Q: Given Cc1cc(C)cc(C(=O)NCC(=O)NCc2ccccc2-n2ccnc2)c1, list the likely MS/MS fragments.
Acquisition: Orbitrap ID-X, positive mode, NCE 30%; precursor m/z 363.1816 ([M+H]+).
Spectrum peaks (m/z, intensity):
133.0647 100 C9H9O+
157.0760 9 C10H9N2+
174.1026 46 C10H12N3+
190.0862 3 C11H12NO2+
363.1814 7 C21H23N4O2+
